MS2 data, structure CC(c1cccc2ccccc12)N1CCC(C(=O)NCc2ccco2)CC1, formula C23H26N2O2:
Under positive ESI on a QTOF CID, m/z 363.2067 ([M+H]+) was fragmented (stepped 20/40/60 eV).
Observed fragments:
mz <- c(112.0763, 127.0549, 129.0704, 153.0706, 154.0780, 155.0863, 209.1292, 363.2072)
I <- c(0.07, 0.04, 0.05, 0.13, 0.07, 1.00, 0.17, 0.12)
annotation <- c("C6H10NO+", "C10H7+", "C10H9+", "C12H9+", "C12H10+", "C12H11+", "C11H17N2O2+", "C23H27N2O2+")
Ion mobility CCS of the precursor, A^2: 190.2
